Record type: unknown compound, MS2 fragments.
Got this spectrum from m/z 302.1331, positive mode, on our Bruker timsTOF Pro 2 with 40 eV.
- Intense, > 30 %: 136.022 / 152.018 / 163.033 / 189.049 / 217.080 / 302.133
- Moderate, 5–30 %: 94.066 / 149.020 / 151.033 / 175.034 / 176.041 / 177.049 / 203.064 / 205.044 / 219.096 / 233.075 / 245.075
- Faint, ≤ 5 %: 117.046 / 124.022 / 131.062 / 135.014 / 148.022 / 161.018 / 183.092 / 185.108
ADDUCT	[M+H]+
PRECURSOR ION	C16H20N3OS+
FRAGMENTS	245.075 C13H13N2OS+, 233.075 C12H13N2OS+, 217.080 C12H13N2S+, 189.049 C10H9N2S+, 177.049 C9H9N2S+, 163.033 C8H7N2S+, 151.033 C7H7N2S+, 136.022 C7H6NS+
FORMULA	C16H19N3OS
NAME	1-(2,1-benzothiazol-3-yl)-N-cyclopropylpiperidine-3-carboxamide
SMILES	O=C(NC1CC1)C1CCCN(c2snc3ccccc23)C1
